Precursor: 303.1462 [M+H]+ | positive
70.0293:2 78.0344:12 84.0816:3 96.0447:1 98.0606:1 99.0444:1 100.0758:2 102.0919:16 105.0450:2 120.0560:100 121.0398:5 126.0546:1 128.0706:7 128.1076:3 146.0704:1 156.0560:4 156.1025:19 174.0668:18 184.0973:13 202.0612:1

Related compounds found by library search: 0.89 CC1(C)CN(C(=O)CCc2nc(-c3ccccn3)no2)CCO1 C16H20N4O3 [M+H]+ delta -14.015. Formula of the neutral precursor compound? C15H18N4O3. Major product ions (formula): 174.0668 C9H8N3O+; 156.1025 C8H14NO2+; 120.0560 C6H6N3+; 102.0919 C5H12NO+; 78.0344 C5H4N+. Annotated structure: CC1CN(C(=O)CCc2nc(-c3ccccn3)no2)CCO1. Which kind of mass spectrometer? Bruker timsTOF Pro 2. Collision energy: 40 eV.
